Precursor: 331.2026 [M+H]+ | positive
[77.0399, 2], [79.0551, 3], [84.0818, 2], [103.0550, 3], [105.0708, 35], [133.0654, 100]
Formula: C19H26N2O3
Fragments: 133.0654 C9H9O+; 105.0708 C8H9+; 103.0550 C8H7+
Diagnostic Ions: 77.0399 = phenyl
Groups: amide, alcohol, benzene ring, piperidine
Smiles: C1C(O)CC1NC(=O)C1CCCN(C(=O)c2cc(C)cc(C)c2)C1
Instrument: Bruker timsTOF Pro 2
Collision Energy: 40 eV
Ccs: 186.8
